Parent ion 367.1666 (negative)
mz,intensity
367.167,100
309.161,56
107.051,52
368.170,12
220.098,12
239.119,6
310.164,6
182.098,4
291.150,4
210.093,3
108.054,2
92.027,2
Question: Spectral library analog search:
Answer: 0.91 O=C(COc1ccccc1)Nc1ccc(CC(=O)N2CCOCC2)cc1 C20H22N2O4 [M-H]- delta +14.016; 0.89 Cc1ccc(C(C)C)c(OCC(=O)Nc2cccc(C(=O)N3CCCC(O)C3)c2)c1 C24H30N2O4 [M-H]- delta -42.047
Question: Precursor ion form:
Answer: [M-H]-
Question: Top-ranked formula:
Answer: C21H24N2O4
Question: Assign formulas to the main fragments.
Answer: 309.161 C19H21N2O2-; 291.150 C19H19N2O-; 239.119 C15H15N2O-; 182.098 C13H12N-; 107.051 C7H7O-
Question: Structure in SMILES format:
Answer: Cc1cccc(OCC(=O)Nc2cccc(C(=O)N3CCCC(O)C3)c2)c1
Question: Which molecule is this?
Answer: N-[3-(3-hydroxypiperidine-1-carbonyl)phenyl]-2-(3-methylphenoxy)acetamide
Question: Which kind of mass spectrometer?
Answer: Bruker timsTOF Pro 2
Question: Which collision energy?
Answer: stepped 20/40/60 eV
Question: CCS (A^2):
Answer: 189.0
